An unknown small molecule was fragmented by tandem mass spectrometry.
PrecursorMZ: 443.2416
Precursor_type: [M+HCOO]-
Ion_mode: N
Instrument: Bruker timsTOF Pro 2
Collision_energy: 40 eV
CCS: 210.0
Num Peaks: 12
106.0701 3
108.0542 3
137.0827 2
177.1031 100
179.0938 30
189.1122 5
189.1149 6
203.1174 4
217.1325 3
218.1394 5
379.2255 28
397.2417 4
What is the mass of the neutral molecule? 398.2430. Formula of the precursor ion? C22H31N6O4-. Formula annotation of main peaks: 379.2255 C21H27N6O-, 203.1174 C12H15N2O-, 189.1149 C10H13N4-, 179.0938 C8H11N4O-, 177.1031 C10H13N2O-. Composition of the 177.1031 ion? C10H13N2O-. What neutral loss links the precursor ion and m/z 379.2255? CH4O3. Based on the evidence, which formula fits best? C21H30N6O2. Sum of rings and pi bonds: 10. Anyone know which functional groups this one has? amide, alcohol, aniline nitrogen, pyridine, pyrrolidine, pyrimidine. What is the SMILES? Cc1cc(CCC(=O)NCC2CC(O)CN2c2cc(N(C)C)ncn2)cc(C)n1.
